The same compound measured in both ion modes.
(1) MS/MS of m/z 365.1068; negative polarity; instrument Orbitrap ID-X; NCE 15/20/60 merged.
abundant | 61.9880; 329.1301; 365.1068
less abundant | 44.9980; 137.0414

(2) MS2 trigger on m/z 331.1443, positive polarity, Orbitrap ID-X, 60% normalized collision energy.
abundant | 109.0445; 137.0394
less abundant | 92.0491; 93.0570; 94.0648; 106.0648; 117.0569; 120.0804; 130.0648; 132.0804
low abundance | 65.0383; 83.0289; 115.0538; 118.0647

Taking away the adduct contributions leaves 330.1374 from 365.1068 as [M+Cl]-, 330.1370 from 331.1443 as [M+H]+.
Elemental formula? C18H19FN2O3. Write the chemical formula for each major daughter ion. from the [M+H]+ precursor, 137.0394 C8H6FO+; 117.0569 C8H7N+; 109.0445 C7H6F+; 94.0648 C6H8N+; 92.0491 C6H6N+. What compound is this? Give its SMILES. O=C(NCC(CO)Cc1cccnc1)C1Cc2cc(F)ccc2O1.
